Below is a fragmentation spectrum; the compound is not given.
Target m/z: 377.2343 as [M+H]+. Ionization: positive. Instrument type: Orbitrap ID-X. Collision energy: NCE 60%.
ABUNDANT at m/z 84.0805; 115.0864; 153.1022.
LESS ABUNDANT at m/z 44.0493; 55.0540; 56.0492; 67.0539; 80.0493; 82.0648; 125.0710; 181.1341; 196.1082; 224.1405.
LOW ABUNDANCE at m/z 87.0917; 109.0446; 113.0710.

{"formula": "C20H29FN4O2", "smiles": "CCN1CCN(C2CCN(C(=O)NC(C)Cc3ccccc3F)CC2)C1=O"}
